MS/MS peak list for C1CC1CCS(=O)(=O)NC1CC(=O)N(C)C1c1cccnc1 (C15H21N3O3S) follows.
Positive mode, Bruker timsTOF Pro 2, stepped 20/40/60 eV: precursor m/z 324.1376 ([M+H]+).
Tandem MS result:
324.1384   100 C15H22N3O3S+,
192.1131   9 C10H14N3O+,
190.0976   10 C10H12N3O+,
175.0872   20 C10H11N2O+,
161.0711   6 C9H9N2O+,
133.0759   9 C8H9N2+,
131.0609   6 C8H7N2+,
121.0765   17 C7H9N2+,
119.0626   6,
118.0654   12 C8H8N+,
117.0575   8 C8H7N+,
94.0655   6 C6H8N+
CCS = 180.2
